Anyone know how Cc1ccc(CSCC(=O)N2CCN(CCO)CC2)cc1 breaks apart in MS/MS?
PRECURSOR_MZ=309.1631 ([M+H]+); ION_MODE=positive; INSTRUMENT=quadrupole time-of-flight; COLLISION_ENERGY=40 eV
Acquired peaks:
77.039   5 [C6H5+] / 79.055   6 [C6H7+] / 103.055   6 [C8H7+] / 105.070   100 [C8H9+] / 131.119   4 [C6H15N2O+].
